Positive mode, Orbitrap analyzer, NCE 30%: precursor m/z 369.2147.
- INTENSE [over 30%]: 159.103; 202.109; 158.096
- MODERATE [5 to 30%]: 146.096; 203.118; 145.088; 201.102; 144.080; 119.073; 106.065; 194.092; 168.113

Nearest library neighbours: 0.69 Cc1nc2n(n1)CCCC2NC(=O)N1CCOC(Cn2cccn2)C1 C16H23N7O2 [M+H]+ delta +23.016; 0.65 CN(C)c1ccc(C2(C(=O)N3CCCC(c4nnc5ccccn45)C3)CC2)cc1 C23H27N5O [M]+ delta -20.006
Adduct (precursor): [M]+
Elemental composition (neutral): C20H27N5O2
Major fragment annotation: 203.118 C12H15N2O+, 202.109 C10H12N5+, 201.102 C12H13N2O+, 158.096 C11H12N+, 146.096 C10H12N+, 145.088 C10H11N+, 144.080 C10H10N+, 119.073 C8H9N+
Structural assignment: c1ccccc1N1CCC(CNC(=O)N2CCCC(c3nc(C)no3)C2)C1
